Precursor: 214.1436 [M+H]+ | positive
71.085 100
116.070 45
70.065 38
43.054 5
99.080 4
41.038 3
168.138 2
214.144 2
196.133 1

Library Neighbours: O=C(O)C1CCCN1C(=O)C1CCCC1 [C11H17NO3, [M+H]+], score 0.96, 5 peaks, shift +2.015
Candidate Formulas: C11H19NO3 (-0.8 ppm)
Formula: C11H19NO3
Precursor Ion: C11H20NO3+
Groups: carboxylic acid; amide
Smiles: CC(C)C(C)C(=O)NC1(C(=O)O)CCC1
Name: 1-(2,3-dimethylbutanamido)cyclobutane-1-carboxylic acid
Instrument: Orbitrap ID-X
Collision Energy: NCE 20%
